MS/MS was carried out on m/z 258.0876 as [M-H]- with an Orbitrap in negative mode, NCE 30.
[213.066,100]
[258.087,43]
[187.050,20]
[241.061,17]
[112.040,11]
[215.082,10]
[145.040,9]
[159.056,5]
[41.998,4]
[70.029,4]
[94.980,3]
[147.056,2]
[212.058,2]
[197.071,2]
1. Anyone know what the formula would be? C13H13N3O3
2. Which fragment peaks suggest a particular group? 41.998 = cyanate
3. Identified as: Lenalidomide
4. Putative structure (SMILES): Nc1cccc2c1CN(C1CCC(=O)NC1=O)C2=O
